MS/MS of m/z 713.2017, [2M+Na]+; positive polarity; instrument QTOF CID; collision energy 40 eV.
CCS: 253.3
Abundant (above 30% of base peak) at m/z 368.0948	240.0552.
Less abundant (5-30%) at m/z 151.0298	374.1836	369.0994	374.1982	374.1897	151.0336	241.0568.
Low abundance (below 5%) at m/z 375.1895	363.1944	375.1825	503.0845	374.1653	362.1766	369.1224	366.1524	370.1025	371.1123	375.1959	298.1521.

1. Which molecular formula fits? C16H16FN5OS
2. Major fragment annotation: 151.0298 C5H8N2NaS+
3. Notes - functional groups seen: urea, benzene ring, pyrazole, thiazole, aryl fluoride
4. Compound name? 1-{1-[(2-fluorophenyl)methyl]-1H-pyrazol-5-yl}-3-[(4-methyl-1,3-thiazol-2-yl)methyl]urea
5. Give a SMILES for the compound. Cc1csc(CNC(=O)Nc2ccnn2Cc2ccccc2F)n1
